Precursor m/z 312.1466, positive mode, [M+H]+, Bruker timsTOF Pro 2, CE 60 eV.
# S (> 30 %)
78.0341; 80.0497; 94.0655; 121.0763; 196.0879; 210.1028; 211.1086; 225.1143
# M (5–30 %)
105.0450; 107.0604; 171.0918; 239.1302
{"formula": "C16H17N5O2", "smiles": "NC(=O)C1(O)CN(c2nc(-c3ccccn3)nc3c2CCC3)C1"}
